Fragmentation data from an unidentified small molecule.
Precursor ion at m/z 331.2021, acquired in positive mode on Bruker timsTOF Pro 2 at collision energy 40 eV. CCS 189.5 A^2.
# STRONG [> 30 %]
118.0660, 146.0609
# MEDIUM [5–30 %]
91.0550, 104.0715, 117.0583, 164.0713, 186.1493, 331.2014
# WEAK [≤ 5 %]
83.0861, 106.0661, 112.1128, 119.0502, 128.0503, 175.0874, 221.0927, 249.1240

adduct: [M+H]+
formula: C19H26N2O3
groups: ester; amide; pyridine
smiles: C1(c2cccnc2)CC1C(=O)N(CC(=O)OCC)C1CCCCC1
